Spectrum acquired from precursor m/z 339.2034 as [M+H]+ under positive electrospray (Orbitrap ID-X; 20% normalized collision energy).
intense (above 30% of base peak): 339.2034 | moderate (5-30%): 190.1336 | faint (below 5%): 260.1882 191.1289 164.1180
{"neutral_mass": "338.1967", "candidate_formulas": "C13H27FN4O5 (-1.3 ppm), C17H22N8 (-1.8 ppm), C16H34O3S2 (+3.5 ppm); 12 CHNOPSFCl formulas within 5 ppm", "formula": "C17H22N8", "smiles": "Cc1cc(N2CCN(c3nc(C)nc(C)c3C)CC2)n2ncnc2n1"}
